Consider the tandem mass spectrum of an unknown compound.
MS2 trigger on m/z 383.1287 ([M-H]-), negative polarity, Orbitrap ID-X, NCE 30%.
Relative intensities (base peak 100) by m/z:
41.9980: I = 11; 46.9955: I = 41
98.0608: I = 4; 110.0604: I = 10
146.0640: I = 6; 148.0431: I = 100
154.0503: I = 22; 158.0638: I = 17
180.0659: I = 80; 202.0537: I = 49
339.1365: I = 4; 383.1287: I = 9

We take [M-H]-, so the intact neutral weighs 383.1287 + 1.0073 = 384.1360 Da.
Mass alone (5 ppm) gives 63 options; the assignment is C17H24N2O6S, error +1.2 ppm, RDBE 7.
How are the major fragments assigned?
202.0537 C8H12NO3S-, loss of C9H11NO3
180.0659 C9H10NO3-, loss of C8H13NO3S
154.0503 C7H8NO3-, loss of C10H15NO3S
148.0431 C5H10NO2S-, loss of C12H13NO4
46.9955 CH3S-, loss of C16H20N2O6
This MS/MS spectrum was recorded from COc1ccc(C(=O)NCCC(=O)NC(CCSC)C(=O)O)cc1OC, which has the formula C17H24N2O6S.
